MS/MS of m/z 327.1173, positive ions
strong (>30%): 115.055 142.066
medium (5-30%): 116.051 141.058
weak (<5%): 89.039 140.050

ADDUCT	[M+H]+
FORMULA	C18H18N2O2S
FRAGMENTS	142.066 C10H8N+, 141.058 C10H7N+
SMILES	Cc1ccc(S(=O)(=O)NCc2cccc3cccnc23)c(C)c1
NAME	2,4-dimethyl-N-[(quinolin-8-yl)methyl]benzene-1-sulfonamide
INSTRUMENT	Bruker timsTOF Pro 2
COLLISION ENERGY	60 eV
